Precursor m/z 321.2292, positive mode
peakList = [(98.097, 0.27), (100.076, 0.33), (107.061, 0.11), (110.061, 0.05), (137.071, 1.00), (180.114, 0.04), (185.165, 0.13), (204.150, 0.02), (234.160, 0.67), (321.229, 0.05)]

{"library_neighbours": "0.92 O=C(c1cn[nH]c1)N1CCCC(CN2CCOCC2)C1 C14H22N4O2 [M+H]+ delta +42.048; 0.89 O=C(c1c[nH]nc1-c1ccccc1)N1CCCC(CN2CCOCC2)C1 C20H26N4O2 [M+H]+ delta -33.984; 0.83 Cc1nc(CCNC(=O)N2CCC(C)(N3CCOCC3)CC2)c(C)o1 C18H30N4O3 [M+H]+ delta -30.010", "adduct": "[M+H]+", "candidate_formulas": "C10H28N10S (0.0 ppm), C17H28N4O2 (+2.2 ppm), C15H33N2O3P (-3.0 ppm), C10H25FN10O (+7.0 ppm), C12H26F2N8 (-9.1 ppm); 12 CHNOPSFCl formulas within 10 ppm", "formula": "C17H28N4O2", "smiles": "C1CC(CN2CCOCC2)CN(Cc2n[nH]c3c2COCC3)C1", "instrument": "Bruker timsTOF Pro 2", "collision_energy": "40 eV", "ccs": "174.8"}
